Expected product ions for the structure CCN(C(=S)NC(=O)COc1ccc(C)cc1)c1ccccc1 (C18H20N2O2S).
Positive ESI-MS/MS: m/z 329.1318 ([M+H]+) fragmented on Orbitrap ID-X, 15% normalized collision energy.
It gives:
tall (> 30 %): [164.0527 [C9H10NS+] 221.0744 [C11H13N2OS+] 329.1315 [C18H21N2O2S+]]
medium (5–30 %): [122.0963 [C8H12N+] 136.0215 [C7H6NS+]]
short (≤ 5 %): [121.0648 [C8H9O+] 234.0947]
